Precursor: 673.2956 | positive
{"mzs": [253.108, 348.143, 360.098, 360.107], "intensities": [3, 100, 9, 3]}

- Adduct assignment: [2M+Na]+
- What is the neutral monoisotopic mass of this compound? 325.1539
- Which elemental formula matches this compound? C17H19N5O2
- Exam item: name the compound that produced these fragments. 2-({[(1,3-dimethyl-1H-pyrazol-5-yl)carbamoyl]methyl}amino)-N-(prop-2-yn-1-yl)benzamide
- Structure, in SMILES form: n1(C)nc(C)cc1NC(=O)CNc1ccccc1C(=O)NCC#C
- MS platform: Bruker timsTOF Pro 2
- Which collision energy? stepped 20/40/60 eV
- CCS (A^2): 251.5
